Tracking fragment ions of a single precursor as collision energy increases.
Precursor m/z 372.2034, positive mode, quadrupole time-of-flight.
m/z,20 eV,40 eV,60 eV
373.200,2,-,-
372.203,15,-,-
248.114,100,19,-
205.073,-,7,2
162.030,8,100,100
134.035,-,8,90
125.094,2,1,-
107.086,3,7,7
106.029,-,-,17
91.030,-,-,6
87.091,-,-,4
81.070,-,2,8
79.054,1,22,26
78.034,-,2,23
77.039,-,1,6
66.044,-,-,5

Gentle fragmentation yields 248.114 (C11H14N5O2+) as the main ion, while stronger fragmentation makes 162.030 (C7H4N3O2+) the main ion.
Which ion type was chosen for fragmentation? [M+H]+
Write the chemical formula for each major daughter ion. 248.114 C11H14N5O2+, 162.030 C7H4N3O2+, 134.035 C6H4N3O+, 106.029 C6H4NO+, 79.054 C6H7+, 78.034 C5H4N+
Formula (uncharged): C19H25N5O3
Which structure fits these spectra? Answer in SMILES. O=C(CCC1CCCC1)N1CCN(C(=O)c2ccc3n[nH]c(=O)n3c2)CC1
Annotated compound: 6-[4-(3-cyclopentylpropanoyl)piperazine-1-carbonyl]-2H,3H-[1,2,4]triazolo[4,3-a]pyridin-3-one
